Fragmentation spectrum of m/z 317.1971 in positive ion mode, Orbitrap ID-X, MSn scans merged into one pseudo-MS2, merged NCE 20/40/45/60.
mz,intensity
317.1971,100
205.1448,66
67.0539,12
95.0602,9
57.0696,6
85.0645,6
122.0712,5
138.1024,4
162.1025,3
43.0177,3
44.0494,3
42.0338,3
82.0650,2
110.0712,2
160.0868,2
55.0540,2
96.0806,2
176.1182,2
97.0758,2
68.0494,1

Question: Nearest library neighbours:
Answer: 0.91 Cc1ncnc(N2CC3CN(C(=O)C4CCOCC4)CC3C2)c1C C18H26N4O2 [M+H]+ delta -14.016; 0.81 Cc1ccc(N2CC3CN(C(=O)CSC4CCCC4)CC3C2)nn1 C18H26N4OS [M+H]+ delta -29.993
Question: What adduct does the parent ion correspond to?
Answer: [M+H]+
Question: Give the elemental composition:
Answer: C17H24N4O2
Question: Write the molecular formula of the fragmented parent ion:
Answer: C17H25N4O2+
Question: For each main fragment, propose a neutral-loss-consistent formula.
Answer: 205.1448 C11H17N4+, 95.0602 C5H7N2+, 67.0539 C5H7+
Question: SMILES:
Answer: Cc1ccc(N2CC3CN(C(=O)C4CCOCC4)CC3C2)nn1
